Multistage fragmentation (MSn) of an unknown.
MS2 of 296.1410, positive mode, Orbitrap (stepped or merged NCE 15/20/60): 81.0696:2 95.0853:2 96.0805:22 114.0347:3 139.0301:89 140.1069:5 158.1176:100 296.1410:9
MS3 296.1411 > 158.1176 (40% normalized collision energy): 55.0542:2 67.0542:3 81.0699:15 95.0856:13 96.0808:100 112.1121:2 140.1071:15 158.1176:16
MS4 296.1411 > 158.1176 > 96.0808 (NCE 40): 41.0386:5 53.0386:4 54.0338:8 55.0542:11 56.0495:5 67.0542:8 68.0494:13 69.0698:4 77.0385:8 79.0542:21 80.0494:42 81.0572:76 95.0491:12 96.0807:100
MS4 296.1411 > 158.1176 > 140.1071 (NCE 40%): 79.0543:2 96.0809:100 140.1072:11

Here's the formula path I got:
C14H19FN3O3+ -(C6H3FN2O)-> C8H16NO2+ -(C2H6O2)-> C6H10N+
C14H19FN3O3+ -(C6H3FN2O)-> C8H16NO2+ -(H2O)-> C8H14NO+
ADDUCT	[M+H]+
FORMULA	C14H18FN3O3
SMILES	O=C(O)CCC1CCCN(C(=O)Nc2cncc(F)c2)C1
